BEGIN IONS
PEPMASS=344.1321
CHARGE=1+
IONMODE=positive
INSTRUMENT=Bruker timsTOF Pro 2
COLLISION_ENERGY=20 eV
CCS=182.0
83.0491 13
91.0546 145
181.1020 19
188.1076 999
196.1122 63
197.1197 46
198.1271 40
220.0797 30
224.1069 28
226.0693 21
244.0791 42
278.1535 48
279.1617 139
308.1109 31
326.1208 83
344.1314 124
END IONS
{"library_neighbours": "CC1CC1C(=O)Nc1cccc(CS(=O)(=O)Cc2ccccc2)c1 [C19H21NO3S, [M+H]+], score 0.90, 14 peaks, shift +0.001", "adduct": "[M+H]+", "formula": "C19H21NO3S", "diagnostic_ions": "91.0546 = benzyl/tropylium", "smiles": "c1(CS(=O)(=O)Cc2ccccc2)cccc(NC(=O)C2CCC2)c1"}
